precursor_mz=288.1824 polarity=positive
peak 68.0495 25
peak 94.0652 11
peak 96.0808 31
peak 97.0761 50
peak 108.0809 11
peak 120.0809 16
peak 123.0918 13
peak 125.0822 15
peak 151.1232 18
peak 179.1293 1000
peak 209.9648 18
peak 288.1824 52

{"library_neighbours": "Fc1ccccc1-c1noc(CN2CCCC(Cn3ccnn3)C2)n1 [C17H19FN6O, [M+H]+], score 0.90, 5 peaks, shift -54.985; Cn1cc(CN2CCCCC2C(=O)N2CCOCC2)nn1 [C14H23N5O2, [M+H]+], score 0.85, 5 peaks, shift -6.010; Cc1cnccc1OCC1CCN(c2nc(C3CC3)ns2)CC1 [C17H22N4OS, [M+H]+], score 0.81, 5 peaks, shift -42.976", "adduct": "[M+H]+", "neutral_mass": "287.1746", "candidate_formulas": "C7H23ClFN9 (+0.8 ppm), C15H21N5O (+1.8 ppm), C15H29NS2 (+3.4 ppm), C13H26N3O2P (-4.0 ppm), C14H26ClN3O (-4.6 ppm); 6 CHNOPSFCl formulas within 5 ppm", "formula": "C15H21N5O", "fragments": "179.1293 C9H15N4+; 96.0808 C6H10N+", "groups": "tertiary amine, pyridine, piperidine", "smiles": "C1CC(Oc2ncccc2C)CCN1Cc1cn(C)nn1", "instrument": "Orbitrap ID-X", "collision_energy": "15% (normalized)"}
